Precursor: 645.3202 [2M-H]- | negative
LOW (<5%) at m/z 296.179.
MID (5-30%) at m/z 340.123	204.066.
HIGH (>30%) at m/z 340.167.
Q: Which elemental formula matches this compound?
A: C19H21N3O2
Q: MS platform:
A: Bruker timsTOF Pro 2
Q: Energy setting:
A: 20/40/60 eV combined
Q: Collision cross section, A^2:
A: 261.4
